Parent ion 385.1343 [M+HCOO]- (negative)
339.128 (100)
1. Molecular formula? C18H20N4OS
2. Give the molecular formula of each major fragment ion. 339.128 C18H19N4OS-
3. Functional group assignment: amide, benzene ring, pyrazole, thiazole
4. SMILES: Cc1nc(C)c(-c2cc(C(=O)NCCCc3ccccc3)n[nH]2)s1
5. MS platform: Orbitrap ID-X
6. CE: NCE 20
